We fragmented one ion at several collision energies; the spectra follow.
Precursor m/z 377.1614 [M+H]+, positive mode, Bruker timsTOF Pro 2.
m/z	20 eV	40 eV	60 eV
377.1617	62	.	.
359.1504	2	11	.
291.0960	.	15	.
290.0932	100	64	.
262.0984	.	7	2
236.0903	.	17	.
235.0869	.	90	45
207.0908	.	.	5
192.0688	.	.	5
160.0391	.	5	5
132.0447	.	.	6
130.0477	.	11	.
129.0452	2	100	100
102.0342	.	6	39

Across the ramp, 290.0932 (C17H12N3O2+) is the base peak at the low end and 129.0452 (C8H5N2+) at the high end.
Question: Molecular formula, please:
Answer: C21H20N4O3
Question: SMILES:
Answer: Cc1ccc(NC(=O)c2cnc3ccccc3n2)cc1C(=O)N1CCOCC1
